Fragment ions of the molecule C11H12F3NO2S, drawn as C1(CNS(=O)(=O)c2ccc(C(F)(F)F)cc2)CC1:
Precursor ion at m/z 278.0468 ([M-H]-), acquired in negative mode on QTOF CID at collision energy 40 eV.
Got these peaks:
mz[63.9621]=49 [O2S-] mz[64.9695]=172 [HO2S-] mz[126.0351]=42
mz[127.0559]=60 mz[134.0279]=151 [C4H8NO2S-] mz[141.0163]=30
mz[145.0269]=1000 [C7H4F3-] mz[146.0406]=33 mz[147.0610]=49
mz[153.0588]=57 mz[154.0661]=925 mz[160.0362]=110
mz[161.0225]=377 mz[174.0729]=643 mz[184.0392]=60
mz[194.0778]=36 mz[208.9887]=157 [C7H4F3O2S-] mz[214.0853]=49
mz[278.0483]=62 [C11H11F3NO2S-]
Collision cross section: 156.1
